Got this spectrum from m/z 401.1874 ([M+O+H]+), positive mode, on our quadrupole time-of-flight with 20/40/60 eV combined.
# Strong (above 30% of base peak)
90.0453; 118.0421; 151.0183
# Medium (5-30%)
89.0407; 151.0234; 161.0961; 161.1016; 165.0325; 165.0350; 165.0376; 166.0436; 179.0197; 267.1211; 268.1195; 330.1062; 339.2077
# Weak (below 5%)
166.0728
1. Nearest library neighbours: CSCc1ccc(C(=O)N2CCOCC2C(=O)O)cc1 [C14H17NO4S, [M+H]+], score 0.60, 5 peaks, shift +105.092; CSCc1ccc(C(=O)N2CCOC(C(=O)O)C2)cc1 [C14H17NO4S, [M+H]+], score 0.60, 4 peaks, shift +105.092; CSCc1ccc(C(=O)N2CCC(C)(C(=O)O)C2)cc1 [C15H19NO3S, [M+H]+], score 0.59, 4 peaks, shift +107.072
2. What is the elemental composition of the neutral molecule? C22H28N2O2S
3. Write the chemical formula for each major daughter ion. 339.2077 C21H27N2O2+, 166.0436 C9H10OS+, 165.0376 C9H9OS+, 161.0961 C11H13O+, 118.0421 C8H6O+, 90.0453 C7H6+
4. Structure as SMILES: COc1ccc(C(CNC(=O)c2ccc(CSC)cc2)N2CCCC2)cc1
5. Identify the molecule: N-[2-(4-methoxyphenyl)-2-(pyrrolidin-1-yl)ethyl]-4-[(methylsulfanyl)methyl]benzamide
